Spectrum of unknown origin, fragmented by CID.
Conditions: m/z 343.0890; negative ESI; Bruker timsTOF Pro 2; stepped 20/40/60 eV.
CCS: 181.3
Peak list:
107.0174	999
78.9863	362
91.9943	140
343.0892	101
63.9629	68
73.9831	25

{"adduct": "[M-H]-", "fragments": "107.0174 C3H7O2S-, 91.9943 C2H4O2S-, 78.9863 CH3O2S-, 63.9629 O2S-", "formula": "C15H21ClN2O3S", "smiles": "CC(C(=O)NC1CCCN(c2ccccc2Cl)C1)S(C)(=O)=O"}
